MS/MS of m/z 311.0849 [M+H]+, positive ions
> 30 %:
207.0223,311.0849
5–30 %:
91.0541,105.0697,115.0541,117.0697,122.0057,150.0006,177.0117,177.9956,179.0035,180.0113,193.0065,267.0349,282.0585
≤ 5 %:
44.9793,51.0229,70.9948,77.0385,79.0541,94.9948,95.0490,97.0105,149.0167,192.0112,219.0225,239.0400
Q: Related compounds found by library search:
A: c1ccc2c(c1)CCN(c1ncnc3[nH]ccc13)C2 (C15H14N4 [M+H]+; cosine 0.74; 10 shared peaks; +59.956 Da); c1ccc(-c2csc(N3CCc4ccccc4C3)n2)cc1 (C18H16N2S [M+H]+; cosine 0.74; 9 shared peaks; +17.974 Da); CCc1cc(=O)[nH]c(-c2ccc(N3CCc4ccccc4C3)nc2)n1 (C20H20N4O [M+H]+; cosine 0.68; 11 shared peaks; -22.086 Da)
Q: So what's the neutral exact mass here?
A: 310.0776
Q: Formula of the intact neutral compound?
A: C17H14N2O2S
Q: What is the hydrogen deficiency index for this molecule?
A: 12
Q: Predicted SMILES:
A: c1ccc2c(c1)CCN(c1nc3cc4c(cc3s1)OCO4)C2
Q: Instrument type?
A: Orbitrap ID-X, MSn scans merged into one pseudo-MS2
Q: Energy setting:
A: merged NCE 20/40/45/60
